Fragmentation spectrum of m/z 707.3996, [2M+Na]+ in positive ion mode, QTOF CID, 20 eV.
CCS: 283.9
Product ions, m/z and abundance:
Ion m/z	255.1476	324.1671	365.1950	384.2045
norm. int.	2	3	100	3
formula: C19H26N4O2
smiles: Cc1noc(C)c1NC(=O)N1CCN(Cc2ccccc2)C(C)(C)C1
